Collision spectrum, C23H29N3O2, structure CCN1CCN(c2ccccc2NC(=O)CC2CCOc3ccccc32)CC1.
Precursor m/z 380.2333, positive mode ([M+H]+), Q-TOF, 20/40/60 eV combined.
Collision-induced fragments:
m/z, Relative intensity %, label
72.0806, 3, C4H10N+
77.0384, 3, C6H5+
79.0539, 3, C6H7+
103.0544, 3, C8H7+
105.0701, 38, C8H9+
131.0510, 6, C9H7O+
133.0652, 79, C9H9O+
135.0919, 5, C8H11N2+
206.1657, 23, C12H20N3+
215.1411, 3, 
291.1495, 3, C19H19N2O+
380.2343, 100, C23H30N3O2+
